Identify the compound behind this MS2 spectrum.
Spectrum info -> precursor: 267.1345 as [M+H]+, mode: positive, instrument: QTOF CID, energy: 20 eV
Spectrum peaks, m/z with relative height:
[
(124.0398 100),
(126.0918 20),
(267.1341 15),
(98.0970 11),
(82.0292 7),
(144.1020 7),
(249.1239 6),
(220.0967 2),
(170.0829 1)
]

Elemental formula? C13H18N2O4. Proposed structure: C1CC(C)N(C(=O)c2c(C)noc2C)CC1C(=O)O.
